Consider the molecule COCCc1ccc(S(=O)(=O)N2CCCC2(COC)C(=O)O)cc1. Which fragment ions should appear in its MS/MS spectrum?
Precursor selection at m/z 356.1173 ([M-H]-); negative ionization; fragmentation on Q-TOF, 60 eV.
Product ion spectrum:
63.9627 58
101.0396 87
102.0470 51
103.0569 8
117.0345 17
118.0656 3
119.0487 4
135.0823 100
151.0769 10
151.0844 3
165.0021 68
166.0142 4
169.0177 4
169.0212 4
182.0310 3
199.0417 20
199.0494 8
199.0528 3
214.0532 13
